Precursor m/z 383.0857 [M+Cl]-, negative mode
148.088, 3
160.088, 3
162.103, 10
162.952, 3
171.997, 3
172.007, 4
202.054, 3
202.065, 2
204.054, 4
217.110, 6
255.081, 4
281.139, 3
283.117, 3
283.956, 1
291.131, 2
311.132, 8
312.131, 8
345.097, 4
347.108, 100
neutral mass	348.1153
candidate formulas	C17H18ClFN4O (+2.8 ppm), C10H21FN2O10 (-5.0 ppm), C20H16F4O (+7.4 ppm), C18H13FN6O (+8.1 ppm), C9H19F3N6O3S (-8.2 ppm); 93 CHNOPSFCl formulas within 10 ppm
formula	C17H18ClFN4O
fragments	347.108 C17H17ClFN4O-, 311.132 C17H16FN4O-, 162.103 C9H12N3-
smiles	C1C(c2n[nH]c(C3CC3)n2)CCCN1C(=O)c1ccc(F)c(Cl)c1
instrument	Bruker timsTOF Pro 2
collision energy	40 eV
ccs	268.1
